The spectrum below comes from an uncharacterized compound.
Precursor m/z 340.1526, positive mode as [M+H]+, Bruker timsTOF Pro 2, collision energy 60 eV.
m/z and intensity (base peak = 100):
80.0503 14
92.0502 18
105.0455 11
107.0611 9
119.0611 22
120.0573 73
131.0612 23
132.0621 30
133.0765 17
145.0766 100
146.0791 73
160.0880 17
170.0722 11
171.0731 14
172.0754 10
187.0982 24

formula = C16H17N7O2
smiles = Cc1cc([N+](=O)[O-])cnc1NC1CN(c2nccn3nc(C)cc23)C1
